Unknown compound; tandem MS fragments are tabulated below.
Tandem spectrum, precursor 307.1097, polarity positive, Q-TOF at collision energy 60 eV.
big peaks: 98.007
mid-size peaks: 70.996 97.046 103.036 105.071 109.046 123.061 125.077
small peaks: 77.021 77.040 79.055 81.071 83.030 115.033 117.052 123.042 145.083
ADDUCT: [M+H]+
FORMULA: C13H17F3N2OS
SMILES: O=C(CC1CCC(C(F)(F)F)CC1)NCc1cscn1
